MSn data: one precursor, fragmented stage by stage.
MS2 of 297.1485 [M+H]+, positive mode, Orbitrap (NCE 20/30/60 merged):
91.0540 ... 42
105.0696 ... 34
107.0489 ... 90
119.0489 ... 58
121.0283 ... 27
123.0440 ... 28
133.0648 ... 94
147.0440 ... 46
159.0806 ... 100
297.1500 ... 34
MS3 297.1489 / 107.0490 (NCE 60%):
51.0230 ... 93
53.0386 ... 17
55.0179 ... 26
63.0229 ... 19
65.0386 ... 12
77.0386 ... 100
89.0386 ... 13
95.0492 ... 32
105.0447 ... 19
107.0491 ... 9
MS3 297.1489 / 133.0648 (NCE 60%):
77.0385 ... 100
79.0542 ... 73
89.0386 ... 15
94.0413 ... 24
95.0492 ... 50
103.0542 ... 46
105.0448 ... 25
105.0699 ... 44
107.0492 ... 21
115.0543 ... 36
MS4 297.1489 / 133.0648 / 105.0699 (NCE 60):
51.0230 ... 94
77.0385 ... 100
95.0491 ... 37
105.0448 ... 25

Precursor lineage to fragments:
C19H21O3+, minus C12H14O2 gives C7H7O+
C19H21O3+, minus C10H12O2 gives C9H9O+, minus CO gives C8H9+
Neutral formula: C19H20O3. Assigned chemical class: Diarylheptanoids / Linear diarylheptanoids. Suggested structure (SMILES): O=C(C=Cc1ccc(O)cc1)CCCCc1ccc(O)cc1.
